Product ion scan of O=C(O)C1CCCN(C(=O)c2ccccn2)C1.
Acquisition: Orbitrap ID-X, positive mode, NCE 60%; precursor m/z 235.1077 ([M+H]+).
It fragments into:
```
51.0228 [2] (C4H3+)
78.0336 [10] (C5H4N+)
96.0441 [100] (C5H6NO+)
124.0392 [5] (C6H6NO2+)
```
